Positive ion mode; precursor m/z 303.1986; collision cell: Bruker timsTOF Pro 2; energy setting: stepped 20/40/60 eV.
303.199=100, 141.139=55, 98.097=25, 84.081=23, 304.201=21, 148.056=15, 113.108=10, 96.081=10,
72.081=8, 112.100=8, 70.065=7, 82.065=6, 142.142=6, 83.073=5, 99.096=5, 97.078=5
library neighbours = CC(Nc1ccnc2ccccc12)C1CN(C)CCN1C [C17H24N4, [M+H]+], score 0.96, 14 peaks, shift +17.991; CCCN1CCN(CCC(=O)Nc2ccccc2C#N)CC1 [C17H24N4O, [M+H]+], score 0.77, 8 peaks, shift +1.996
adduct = [M+H]+
formula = C17H23FN4
smiles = CC(Nc1ccnc2cc(F)ccc12)C1CN(C)CCN1C
